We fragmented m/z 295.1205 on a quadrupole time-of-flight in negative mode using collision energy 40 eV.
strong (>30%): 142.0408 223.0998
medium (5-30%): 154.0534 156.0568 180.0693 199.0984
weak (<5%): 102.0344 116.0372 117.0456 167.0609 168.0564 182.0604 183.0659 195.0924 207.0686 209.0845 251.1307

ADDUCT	[M-H]-
CANDIDATE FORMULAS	C16H16N4O2 (+1.5 ppm), C10H22Cl2N6 (-1.8 ppm), C15H21ClN2O2 (-4.7 ppm), C10H21ClN4O4 (+8.9 ppm), C14H15F3N4 (+9.8 ppm); 29 CHNOPSFCl formulas within 10 ppm
FORMULA	C16H16N4O2
SMILES	O=C(O)CCCc1nc2ccccc2c2nc(C3CC3)nn12
